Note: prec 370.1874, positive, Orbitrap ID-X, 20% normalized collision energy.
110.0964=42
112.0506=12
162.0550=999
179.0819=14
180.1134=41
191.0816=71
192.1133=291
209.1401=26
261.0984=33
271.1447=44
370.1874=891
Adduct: [M+H]+
Candidate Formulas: C19H23N5O3 (+0.1 ppm), C11H27N7O5S (+1.9 ppm), C17H28N3O4P (-4.4 ppm); 26 CHNOPSFCl formulas within 5 ppm
Formula: C19H23N5O3
Rdbe: 11
Smiles: Cn1c(C2C(C3CC3)CCN2C(=O)c2cnc3c(c2)CCOC3)n[nH]c1=O
